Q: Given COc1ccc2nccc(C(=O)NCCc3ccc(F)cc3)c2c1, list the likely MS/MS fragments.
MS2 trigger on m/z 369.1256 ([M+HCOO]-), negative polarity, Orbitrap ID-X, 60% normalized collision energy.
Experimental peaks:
mz,intensity
41.9981,8
44.9977,100
128.0500,62
130.0657,10
143.0371,18
144.0450,9
146.0243,6
158.0605,45
172.0399,2
202.0502,5
